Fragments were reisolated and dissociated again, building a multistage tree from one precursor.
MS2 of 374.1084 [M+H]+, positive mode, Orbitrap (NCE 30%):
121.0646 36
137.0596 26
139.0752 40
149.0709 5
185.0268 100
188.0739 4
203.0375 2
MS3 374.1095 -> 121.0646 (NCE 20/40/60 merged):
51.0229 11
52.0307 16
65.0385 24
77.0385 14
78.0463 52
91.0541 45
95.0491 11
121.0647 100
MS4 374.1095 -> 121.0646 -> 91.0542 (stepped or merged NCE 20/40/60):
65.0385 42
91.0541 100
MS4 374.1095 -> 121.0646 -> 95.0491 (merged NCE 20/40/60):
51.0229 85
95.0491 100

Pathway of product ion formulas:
C16H24NO5S2+ -(C8H15NO4S2)-> C8H9O+ -(CH2O)-> C7H7+
C16H24NO5S2+ -(C8H15NO4S2)-> C8H9O+ -(C2H2)-> C6H7O+
Question: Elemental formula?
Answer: C16H23NO5S2
Question: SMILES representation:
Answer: COc1ccc(S(=O)(=O)N2CCCC3(CCS(=O)(=O)C3)C2)c(C)c1
